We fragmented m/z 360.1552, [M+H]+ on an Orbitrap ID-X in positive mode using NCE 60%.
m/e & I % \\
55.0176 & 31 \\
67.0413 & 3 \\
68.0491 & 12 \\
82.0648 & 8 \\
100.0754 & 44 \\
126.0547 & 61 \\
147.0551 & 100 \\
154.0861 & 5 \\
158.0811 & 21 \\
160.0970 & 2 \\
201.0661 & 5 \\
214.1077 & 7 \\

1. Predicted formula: C18H21N3O5
2. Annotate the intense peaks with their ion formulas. 158.0811 C7H12NO3+, 147.0551 C8H7N2O+, 126.0547 C6H8NO2+, 100.0754 C5H10NO+, 55.0176 C3H3O+
3. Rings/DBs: 10
4. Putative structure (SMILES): c1(=O)c2ccccc2ncn1CCC(=O)N1CC(OC)CC1C(=O)OC
